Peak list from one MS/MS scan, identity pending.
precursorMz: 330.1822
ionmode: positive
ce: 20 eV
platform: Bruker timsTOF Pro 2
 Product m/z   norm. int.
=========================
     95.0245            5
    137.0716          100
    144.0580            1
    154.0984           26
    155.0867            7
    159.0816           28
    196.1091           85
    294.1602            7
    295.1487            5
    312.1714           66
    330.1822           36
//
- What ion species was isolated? [M+H]+
- Elemental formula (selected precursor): C18H24N3O3+
- m/z 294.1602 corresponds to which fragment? C18H20N3O+
- Give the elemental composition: C18H23N3O3
- Groups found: amide; alcohol; methoxy; benzene ring; pyrrolidine; imidazole
- Assigned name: 5-(3-methoxyphenyl)-1-[1-(propan-2-yl)-1H-imidazole-4-carbonyl]pyrrolidin-3-ol
- Identify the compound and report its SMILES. C(C)(C)n1cnc(C(=O)N2CC(O)CC2c2cccc(OC)c2)c1
